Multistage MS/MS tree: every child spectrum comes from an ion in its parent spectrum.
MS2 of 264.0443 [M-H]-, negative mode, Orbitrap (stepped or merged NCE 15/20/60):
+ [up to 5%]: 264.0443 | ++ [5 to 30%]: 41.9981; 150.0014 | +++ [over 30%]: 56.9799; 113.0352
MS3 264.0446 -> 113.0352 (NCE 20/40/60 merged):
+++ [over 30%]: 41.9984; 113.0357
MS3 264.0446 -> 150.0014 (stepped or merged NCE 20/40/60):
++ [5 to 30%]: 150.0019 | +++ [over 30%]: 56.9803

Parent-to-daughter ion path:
C11H10N3O3S- -(C7H5NOS)-> C4H5N2O2-
C11H10N3O3S- -(C4H6N2O2)-> C7H4NOS-
What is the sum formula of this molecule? C11H11N3O3S
Putative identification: 2-{[2-(furan-2-yl)-1,3-thiazol-5-yl]formamido}-N-methylacetamide
Inferred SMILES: s1c(C(=O)NCC(=O)NC)cnc1-c1ccco1
